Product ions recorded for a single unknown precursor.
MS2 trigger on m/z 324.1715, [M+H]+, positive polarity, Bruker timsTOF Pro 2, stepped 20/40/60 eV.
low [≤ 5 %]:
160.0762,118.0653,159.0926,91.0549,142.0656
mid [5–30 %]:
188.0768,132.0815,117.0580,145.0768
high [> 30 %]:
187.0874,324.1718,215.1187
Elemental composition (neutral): C19H21N3O2
Output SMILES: CCN(C(=O)c1ccc2c(c1)CCC(=O)N2C)c1cccnc1C
